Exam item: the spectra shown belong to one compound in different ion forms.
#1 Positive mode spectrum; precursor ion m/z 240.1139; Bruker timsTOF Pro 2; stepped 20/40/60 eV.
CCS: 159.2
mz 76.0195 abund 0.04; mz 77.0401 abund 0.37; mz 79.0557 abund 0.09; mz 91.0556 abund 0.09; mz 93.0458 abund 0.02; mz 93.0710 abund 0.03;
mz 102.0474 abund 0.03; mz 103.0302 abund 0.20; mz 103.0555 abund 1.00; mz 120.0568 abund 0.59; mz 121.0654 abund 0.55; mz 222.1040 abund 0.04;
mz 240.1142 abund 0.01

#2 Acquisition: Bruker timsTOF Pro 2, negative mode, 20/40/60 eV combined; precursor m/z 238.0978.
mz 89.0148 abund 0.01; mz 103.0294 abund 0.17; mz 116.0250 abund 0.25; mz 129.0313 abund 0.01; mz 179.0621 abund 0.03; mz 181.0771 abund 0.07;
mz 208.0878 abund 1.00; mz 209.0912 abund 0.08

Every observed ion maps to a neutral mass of 239.1066 from 240.1139 as [M+H]+, 239.1051 from 238.0978 as [M-H]-.
FORMULA: C14H13N3O
FRAGMENTS: from the [M-H]- precursor, 208.0878 C13H10N3-; 181.0771 C12H9N2-; 179.0621 C12H7N2-; 116.0250 C6H2N3-; 103.0294 C6H3N2-
SMILES: N#Cc1ccc(NC(CO)c2ccccc2)nc1
